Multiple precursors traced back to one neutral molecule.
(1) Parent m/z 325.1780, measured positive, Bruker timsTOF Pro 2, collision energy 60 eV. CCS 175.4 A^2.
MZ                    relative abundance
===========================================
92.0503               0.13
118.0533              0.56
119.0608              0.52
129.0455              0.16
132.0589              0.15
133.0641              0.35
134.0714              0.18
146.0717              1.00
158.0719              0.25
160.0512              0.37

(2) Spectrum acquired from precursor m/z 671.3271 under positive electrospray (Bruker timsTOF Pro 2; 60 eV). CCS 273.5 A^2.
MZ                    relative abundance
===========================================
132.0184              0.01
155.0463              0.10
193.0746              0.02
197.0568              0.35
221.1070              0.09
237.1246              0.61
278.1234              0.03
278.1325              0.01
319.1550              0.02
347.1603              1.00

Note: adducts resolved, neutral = 324.1707 from 325.1780 as [M+H]+; 324.1689 from 671.3271 as [2M+Na]+.
What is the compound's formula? C17H20N6O. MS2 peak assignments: from the [2M+Na]+ precursor, 347.1603 C17H20N6NaO+. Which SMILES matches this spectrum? O=C(Cn1ccnn1)Nc1nc2ccccc2n1C1CCCCC1.
